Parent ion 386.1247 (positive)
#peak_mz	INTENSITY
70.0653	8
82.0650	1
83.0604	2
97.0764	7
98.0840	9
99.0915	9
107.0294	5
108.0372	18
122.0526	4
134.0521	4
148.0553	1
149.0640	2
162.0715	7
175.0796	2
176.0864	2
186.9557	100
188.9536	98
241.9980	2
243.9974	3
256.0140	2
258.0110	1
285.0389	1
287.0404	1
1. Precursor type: [M+H]+
2. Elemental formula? C17H25BrFN3O
3. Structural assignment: C1CN(Cc2ccc(Br)cc2F)CCN1CC(=O)NC(C)CC
4. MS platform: Bruker timsTOF Pro 2
5. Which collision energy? 60 eV
6. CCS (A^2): 184.2
